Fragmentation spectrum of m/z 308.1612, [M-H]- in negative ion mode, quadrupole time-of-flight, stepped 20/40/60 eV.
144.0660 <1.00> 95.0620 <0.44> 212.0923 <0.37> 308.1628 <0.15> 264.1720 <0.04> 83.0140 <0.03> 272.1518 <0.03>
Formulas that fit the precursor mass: C15H23N3O4 (-1.2 ppm), C15H29ClFNS (-2.8 ppm), C8H20F5N7 (-5.0 ppm); 20 CHNOPSFCl formulas within 10 ppm
Q: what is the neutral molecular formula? C15H23N3O4
What's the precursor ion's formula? C15H22N3O4-
Translate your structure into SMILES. Cc1cc(C)n(C(C)CC(=O)N2CCOCC2CC(=O)O)n1
